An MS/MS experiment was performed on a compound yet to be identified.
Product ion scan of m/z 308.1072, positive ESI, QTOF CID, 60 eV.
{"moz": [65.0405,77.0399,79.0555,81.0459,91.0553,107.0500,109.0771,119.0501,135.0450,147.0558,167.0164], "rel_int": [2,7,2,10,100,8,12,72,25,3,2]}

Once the [M+H]+ adduct is accounted for, M = 308.1072 - 1.0073 = 307.0999 Da.
47 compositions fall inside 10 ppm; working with C14H17N3O3S (+2.8 ppm; RDBE 8).
Fragment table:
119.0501 C8H7O+, loss of C6H11N3O2S
109.0771 C6H9N2+, loss of C8H9NO3S
107.0500 C7H7O+, loss of C7H11N3O2S
91.0553 C7H7+, loss of C7H11N3O3S; benzyl/tropylium
81.0459 C4H5N2+, loss of C10H13NO3S
Answer: C14H17N3O3S, O=S(=O)(NCCCn1cccn1)c1ccc2c(c1)CCO2
